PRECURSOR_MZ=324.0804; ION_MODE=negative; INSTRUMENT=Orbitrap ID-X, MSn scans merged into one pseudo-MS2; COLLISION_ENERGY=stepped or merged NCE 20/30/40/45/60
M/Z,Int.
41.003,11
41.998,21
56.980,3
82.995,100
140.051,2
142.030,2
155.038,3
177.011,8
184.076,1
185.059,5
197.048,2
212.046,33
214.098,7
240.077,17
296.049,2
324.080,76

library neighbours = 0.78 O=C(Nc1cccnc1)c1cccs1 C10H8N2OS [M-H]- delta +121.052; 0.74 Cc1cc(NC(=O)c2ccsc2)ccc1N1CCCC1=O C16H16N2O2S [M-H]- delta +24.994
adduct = [M-H]-
formula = C17H15N3O2S
fragments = 240.077 C13H10N3O2-, 214.098 C12H12N3O-, 212.046 C11H6N3O2-, 185.059 C10H7N3O-, 155.038 C10H5NO-, 82.995 C4H3S-, 41.998 CNO-
smiles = CCOc1ccc(-c2cccc(NC(=O)c3cccs3)c2)nn1
name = N-[3-(6-ethoxypyridazin-3-yl)phenyl]thiophene-2-carboxamide
